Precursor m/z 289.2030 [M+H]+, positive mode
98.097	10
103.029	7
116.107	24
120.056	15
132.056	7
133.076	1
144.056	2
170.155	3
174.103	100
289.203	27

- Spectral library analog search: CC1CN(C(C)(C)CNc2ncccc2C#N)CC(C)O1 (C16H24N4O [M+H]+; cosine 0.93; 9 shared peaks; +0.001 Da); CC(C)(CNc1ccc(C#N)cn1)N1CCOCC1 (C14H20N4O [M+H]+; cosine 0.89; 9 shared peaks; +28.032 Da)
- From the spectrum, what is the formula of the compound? C16H24N4O
- Contained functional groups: tertiary amine; nitrile; pyridine; morpholine
- Connectivity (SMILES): CC1CN(C(C)(C)CNc2ccc(C#N)cn2)CC(C)O1
- MS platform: Bruker timsTOF Pro 2
- Which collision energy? 20/40/60 eV combined
- CCS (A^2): 173.2
